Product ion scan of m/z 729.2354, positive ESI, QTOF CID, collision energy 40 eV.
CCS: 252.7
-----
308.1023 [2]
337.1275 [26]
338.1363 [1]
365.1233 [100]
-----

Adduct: [2M+H]+
Formula: C17H15F3N4O2
Precursor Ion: C34H31F6N8O4+
Fragments: 337.1275 C16H16F3N4O+
Smiles: O=C1CN(c2ccc(NC(=O)c3ccccc3C(F)(F)F)cn2)CCN1
Name: N-[6-(3-oxopiperazin-1-yl)pyridin-3-yl]-2-(trifluoromethyl)benzamide
